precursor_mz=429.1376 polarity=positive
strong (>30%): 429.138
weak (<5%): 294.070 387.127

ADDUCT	[M+H]+
NEUTRAL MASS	428.1307
CANDIDATE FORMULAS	C24H20N4O2S (-0.9 ppm), C17H23F3O9 (+2.1 ppm), C9H18F6N10OS (+3.1 ppm), C15H20F4N4O6 (-3.7 ppm), C17H25N4O5PS (+4.7 ppm); 120 CHNOPSFCl formulas within 5 ppm
FORMULA	C24H20N4O2S
GROUPS	amide; ketone; thioether; benzene ring
SMILES	CC(=O)Nc1ccc(C(=O)CSc2nnc(-c3ccccc3)n2-c2ccccc2)cc1
INSTRUMENT	Orbitrap ID-X
COLLISION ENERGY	NCE 20%
